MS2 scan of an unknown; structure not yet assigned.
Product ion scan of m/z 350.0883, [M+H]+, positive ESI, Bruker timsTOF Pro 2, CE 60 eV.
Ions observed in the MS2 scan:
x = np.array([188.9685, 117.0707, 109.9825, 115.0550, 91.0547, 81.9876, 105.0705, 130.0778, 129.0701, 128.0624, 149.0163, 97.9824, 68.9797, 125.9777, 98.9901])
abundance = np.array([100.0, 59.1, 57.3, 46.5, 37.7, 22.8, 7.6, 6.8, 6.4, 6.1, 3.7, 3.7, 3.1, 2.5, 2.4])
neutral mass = 349.0806
fragments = 188.9685 C6H5O3S2+, 117.0707 C9H9+, 109.9825 C5H2OS+
formula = C17H19NO3S2
rdbe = 9
smiles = CS(=O)(=O)c1cc(C(=O)NCCC2CCc3ccccc32)cs1
name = N-[2-(2,3-dihydro-1H-inden-1-yl)ethyl]-5-methanesulfonylthiophene-3-carboxamide
